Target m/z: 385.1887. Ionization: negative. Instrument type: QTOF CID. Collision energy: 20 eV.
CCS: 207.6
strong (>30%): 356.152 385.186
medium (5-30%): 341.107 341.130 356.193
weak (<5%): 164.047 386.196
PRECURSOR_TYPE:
[M-H]-
From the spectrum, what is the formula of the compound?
C20H26N4O4
Assigned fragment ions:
356.152 C18H20N4O4-, 341.130 C17H17N4O4-
Anyone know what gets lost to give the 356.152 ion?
C2H5
Detected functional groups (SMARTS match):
amide, lactam, methoxy, benzene ring, pyrazole
Annotated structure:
CCOc1ccc(NC(=O)C2CCC(=O)N(C)C2c2cnn(C)c2)cc1OC
Name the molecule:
N-(4-ethoxy-3-methoxyphenyl)-1-methyl-2-(1-methyl-1H-pyrazol-4-yl)-6-oxopiperidine-3-carboxamide
